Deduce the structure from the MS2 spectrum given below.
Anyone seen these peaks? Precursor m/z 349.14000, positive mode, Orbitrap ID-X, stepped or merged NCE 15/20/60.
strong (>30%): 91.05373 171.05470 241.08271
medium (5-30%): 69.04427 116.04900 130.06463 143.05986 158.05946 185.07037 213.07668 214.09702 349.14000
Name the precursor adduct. [M+H]+. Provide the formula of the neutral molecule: C18H16N6O2. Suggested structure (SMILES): CC1=C(C(=O)OCc2ccccc2)C(c2ccccn2)n2nnnc2N1.
